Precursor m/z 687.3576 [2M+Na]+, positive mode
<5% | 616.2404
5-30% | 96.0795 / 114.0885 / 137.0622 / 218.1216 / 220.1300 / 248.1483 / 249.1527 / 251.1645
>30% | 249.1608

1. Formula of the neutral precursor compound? C17H24N4O3
2. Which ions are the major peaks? 96.0795 C4H11NNa+
3. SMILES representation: Cc1nc(CN2CCCC(NC(=O)c3occc3C(C)C)C2)no1
4. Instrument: Bruker timsTOF Pro 2
5. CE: 60 eV
6. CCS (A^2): 249.8
